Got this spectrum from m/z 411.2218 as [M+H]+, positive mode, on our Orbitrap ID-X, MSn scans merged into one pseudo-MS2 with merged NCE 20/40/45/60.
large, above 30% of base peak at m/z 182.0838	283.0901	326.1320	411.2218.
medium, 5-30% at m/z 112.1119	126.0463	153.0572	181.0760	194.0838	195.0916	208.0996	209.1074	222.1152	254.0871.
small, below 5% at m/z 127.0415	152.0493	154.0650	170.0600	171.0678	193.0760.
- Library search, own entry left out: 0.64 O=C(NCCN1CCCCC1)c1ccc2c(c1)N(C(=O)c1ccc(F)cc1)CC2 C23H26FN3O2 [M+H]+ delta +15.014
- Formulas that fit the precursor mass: C23H30N4OS (+1.2 ppm), C28H27FN2 (-3.2 ppm), C25H31ClN2O (+5.0 ppm); 44 CHNOPSFCl formulas within 5 ppm
- Which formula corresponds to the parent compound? C23H30N4OS
- Interpreted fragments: 326.1320 C18H20N3OS+, 283.0901 C16H15N2OS+, 209.1074 C14H13N2+, 208.0996 C14H12N2+, 194.0838 C13H10N2+, 182.0838 C12H10N2+, 181.0760 C12H9N2+, 153.0572 C11H7N+
- What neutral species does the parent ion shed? C5H11N (piperidine) to 326.1320
- Assigned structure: O=C(NCCN1CCCCC1)c1ccc(-c2ccc(N3CCSCC3)nc2)cc1
- Identify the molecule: N-[2-(PIPERIDIN-1-YL)ETHYL]-4-[6-(THIOMORPHOLIN-4-YL)PYRIDIN-3-YL]BENZAMIDE
